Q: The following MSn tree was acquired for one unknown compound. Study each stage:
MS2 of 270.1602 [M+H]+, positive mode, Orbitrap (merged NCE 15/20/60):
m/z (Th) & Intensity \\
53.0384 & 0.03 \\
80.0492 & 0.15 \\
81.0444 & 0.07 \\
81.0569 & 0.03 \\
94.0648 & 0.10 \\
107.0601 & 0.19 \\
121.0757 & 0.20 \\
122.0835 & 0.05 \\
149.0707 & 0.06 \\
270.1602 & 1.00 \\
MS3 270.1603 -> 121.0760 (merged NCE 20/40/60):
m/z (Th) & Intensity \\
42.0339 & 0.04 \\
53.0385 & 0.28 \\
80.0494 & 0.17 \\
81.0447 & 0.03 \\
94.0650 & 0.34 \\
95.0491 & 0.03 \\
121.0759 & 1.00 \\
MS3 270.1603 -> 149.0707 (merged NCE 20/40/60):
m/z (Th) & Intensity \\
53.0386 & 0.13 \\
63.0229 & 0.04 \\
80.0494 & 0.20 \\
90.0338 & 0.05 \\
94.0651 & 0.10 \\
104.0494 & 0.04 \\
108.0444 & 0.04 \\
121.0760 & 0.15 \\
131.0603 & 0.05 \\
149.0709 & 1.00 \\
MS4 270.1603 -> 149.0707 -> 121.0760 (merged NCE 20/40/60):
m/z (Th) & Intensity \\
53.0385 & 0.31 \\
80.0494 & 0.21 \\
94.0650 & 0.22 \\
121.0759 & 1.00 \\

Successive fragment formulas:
C16H20N3O+ -(C9H11NO)-> C7H9N2+
C16H20N3O+ -(C8H11N)-> C8H9N2O+ -(CO)-> C7H9N2+
From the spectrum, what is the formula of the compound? C16H19N3O. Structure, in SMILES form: Cc1ccc(NC(=O)C2CC2c2cncn2C)cc1C. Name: rac-(1R,2R)-N-(3,4-dimethylphenyl)-2-(1-methyl-1H-imidazol-5-yl)cyclopropane-1-carboxamide.
